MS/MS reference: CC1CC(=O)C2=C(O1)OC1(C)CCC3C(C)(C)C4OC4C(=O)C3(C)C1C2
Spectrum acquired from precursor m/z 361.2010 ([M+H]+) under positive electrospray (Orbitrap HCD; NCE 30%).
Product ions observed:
#m/e,RA,assignment
123.0437,22,C7H7O2+
141.0543,45,C7H9O3+
159.1164,9,C12H15+
161.1322,14,C12H17+
173.1324,18,C13H17+
175.1479,19,C13H19+
185.1324,41,C14H17+
203.1429,100,C14H19O+
215.1431,13,C15H19O+
239.1430,11,C17H19O+
325.1798,9,C21H25O3+
361.2009,21,C21H29O5+
